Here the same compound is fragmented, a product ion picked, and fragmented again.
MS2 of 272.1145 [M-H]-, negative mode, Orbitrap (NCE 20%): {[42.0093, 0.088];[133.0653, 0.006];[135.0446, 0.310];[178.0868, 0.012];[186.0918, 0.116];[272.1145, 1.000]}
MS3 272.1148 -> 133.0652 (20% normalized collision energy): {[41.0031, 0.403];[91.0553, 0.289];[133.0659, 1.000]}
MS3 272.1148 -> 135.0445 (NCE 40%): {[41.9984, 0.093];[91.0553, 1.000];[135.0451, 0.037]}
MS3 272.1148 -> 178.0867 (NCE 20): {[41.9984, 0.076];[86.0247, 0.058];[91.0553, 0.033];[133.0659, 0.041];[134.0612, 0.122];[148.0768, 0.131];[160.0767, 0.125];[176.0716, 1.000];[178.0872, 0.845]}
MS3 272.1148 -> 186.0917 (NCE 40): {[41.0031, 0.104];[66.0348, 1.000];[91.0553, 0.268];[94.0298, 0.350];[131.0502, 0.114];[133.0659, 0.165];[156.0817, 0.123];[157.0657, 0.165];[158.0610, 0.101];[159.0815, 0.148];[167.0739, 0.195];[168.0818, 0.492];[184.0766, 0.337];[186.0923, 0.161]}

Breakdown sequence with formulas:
C13H14N5O2- -(C4H5N5O)-> C9H9O-
C13H14N5O2- -(C3H2N4)-> C10H12NO2-
C13H14N5O2- -(CH2N4O)-> C12H12NO-
Question: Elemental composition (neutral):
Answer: C13H15N5O2
Question: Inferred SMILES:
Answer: Cc1ccc(C(=O)N2CCOC(c3nn[nH]n3)C2)cc1
